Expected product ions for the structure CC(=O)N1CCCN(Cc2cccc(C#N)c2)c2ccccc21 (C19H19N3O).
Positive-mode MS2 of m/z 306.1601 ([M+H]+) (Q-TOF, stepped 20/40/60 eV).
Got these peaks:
# major (over 30%)
119.0607 [C7H7N2+]; 130.0655 [C9H8N+]; 147.0921 [C9H11N2+]; 148.0998 [C9H12N2+]; 190.1105 [C11H14N2O+]; 264.1502 [C17H18N3+]; 306.1606 [C19H20N3O+]
# moderate (5 to 30%)
106.0651 [C7H8N+]; 116.0497 [C8H6N+]; 132.0697 [C8H8N2+]; 133.0760 [C8H9N2+]; 236.1185 [C15H14N3+]
# minor (up to 5%)
93.0576 [C6H7N+]; 145.0761 [C9H9N2+]
CCS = 166.4
